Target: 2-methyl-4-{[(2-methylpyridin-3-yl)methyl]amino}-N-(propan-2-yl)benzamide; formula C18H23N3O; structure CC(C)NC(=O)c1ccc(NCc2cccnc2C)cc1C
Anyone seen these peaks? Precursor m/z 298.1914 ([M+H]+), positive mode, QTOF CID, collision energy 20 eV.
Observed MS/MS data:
S (above 30% of base peak): 106.0659 [C7H8N+]; 193.1344 [C11H17N2O+]; 239.1181 [C15H15N2O+]; 298.1917 [C18H24N3O+]
W (below 5%): 134.0610 [C8H8NO+]; 213.1392 [C14H17N2+]
Ion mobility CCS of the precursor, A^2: 184.2
